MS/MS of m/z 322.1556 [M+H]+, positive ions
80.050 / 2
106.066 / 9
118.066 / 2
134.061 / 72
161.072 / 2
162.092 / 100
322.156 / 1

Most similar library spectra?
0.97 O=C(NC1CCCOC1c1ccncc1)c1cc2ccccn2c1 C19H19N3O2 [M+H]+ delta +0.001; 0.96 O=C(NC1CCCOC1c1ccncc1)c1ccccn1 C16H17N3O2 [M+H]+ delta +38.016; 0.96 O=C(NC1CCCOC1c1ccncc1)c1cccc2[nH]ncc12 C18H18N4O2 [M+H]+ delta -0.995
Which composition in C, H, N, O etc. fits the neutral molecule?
C19H19N3O2
What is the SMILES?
O=C(NC1CCCOC1c1ccncc1)c1ccc2[nH]ccc2c1
Instrument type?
Bruker timsTOF Pro 2
CE:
stepped 20/40/60 eV
CCS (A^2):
180.1
